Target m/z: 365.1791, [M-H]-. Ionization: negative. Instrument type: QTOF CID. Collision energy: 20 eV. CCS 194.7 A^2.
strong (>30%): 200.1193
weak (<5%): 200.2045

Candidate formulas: C18H24F2N4O2 (-1.0 ppm), C21H23FN4O (+2.1 ppm), C17H31FO5S (-3.4 ppm), C16H32ClN2O3P (+6.7 ppm), C11H27ClN10S (+9.4 ppm); 54 CHNOPSFCl formulas within 10 ppm
What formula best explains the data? C21H23FN4O
Parent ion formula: C21H22FN4O-
Give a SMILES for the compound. CC(NC(=O)N1CCC(c2nc3ccccc3[nH]2)CC1)c1ccc(F)cc1
Any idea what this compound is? 4-(1H-1,3-benzodiazol-2-yl)-N-[1-(4-fluorophenyl)ethyl]piperidine-1-carboxamide
